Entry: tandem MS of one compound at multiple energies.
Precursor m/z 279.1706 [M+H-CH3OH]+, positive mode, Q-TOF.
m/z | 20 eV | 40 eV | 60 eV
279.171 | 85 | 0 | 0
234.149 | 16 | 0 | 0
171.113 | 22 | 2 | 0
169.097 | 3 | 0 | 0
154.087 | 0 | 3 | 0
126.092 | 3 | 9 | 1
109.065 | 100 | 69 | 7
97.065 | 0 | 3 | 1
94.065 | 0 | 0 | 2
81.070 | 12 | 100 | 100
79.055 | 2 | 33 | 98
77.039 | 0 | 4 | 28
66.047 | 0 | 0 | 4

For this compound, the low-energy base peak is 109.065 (C7H9O+) and the high-energy base peak is 81.070 (C6H9+).
1. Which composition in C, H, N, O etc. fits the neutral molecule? C16H26N2O4
2. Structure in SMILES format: COC1(C(=O)N2CC3COCCC3(C(N)=O)C2)CCCCC1
